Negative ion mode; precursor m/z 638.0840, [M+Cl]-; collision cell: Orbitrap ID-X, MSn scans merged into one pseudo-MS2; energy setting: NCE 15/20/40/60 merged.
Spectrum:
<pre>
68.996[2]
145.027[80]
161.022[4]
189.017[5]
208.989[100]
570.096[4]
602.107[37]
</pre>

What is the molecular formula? C27H23F6NO6S
What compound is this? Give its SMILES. CC(C)(CC1CN(S(=O)(=O)c2cccc(C(F)(F)F)c2)c2cc(-c3cc(F)cc(OC(F)F)c3)ccc2O1)C(=O)O
Name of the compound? Cintirorgon
